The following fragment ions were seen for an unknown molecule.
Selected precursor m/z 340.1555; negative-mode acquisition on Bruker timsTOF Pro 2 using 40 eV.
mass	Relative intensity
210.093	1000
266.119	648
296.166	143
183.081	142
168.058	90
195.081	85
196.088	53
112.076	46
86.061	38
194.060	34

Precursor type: [M-H]-. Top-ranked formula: C20H23NO4. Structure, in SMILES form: C(C)(C)(C(=O)O)C(=O)NC(C)c1ccc(-c2ccccc2OC)cc1.
